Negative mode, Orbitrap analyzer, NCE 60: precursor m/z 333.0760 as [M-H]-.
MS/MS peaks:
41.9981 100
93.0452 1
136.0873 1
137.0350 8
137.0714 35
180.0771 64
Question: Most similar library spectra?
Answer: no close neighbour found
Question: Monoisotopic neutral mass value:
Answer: 334.0833
Question: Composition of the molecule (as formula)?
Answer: C15H15ClN4O3
Question: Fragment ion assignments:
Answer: 180.0771 C8H10N3O2-; 137.0714 C7H9N2O-; 41.9981 CNO-
Question: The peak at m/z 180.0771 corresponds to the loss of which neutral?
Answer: C7H4ClNO
Question: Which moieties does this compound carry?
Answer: urea; benzene ring; pyrrolidine; pyrimidine; aryl chloride
Question: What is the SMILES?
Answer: [nH]1c(C2CCN(C(=O)Nc3ccccc3Cl)C2)cc(=O)[nH]c1=O
